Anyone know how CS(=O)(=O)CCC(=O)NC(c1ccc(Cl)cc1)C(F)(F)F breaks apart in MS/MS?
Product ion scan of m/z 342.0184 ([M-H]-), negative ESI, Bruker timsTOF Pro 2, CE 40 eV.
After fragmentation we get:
63.9624: 19 = O2S-
68.9958: 2 = CF3-
78.9860: 93 = CH3O2S-
132.9974: 3 = C4H5O3S-
138.0351: 3
175.0197: 3
175.9910: 100
195.9977: 13
202.0078: 3
206.0393: 2
213.9884: 2
218.0383: 8
219.0097: 7
222.0134: 9
CCS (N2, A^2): 168.5
